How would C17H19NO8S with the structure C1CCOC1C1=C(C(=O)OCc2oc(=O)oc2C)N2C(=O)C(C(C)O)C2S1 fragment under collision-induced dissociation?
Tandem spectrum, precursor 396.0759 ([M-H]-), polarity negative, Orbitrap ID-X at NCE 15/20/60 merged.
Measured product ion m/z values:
108.045;24
126.001;17 "C5H4NOS-"
141.024;33
152.016;100 "C7H6NOS-"
153.995;21
166.032;39 "C8H8NOS-"
196.042;90 "C9H10NO2S-"
222.022;12 "C10H8NO3S-"
222.058;19 "C11H12NO2S-"
240.032;15 "C10H10NO4S-"
240.068;28
266.047;89
326.032;11
352.047;89 "C15H14NO7S-"
396.073;16 "C17H18NO8S-"
